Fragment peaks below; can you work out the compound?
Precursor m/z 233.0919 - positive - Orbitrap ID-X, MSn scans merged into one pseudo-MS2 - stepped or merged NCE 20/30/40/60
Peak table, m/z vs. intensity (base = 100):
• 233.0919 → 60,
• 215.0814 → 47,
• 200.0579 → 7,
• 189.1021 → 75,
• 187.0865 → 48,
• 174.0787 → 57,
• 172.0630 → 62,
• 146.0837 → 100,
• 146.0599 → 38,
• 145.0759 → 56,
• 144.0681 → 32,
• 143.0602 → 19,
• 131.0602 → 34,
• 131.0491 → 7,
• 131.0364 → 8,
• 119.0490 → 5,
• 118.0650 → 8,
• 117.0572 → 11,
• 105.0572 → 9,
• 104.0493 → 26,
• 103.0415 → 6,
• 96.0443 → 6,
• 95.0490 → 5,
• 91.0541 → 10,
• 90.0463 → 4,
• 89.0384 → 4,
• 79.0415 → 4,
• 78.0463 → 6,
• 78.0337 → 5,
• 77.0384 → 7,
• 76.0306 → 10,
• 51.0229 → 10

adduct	[M+H]+
formula	C12H12N2O3
smiles	COc1ccc(-n2nc(C(=O)O)cc2C)cc1
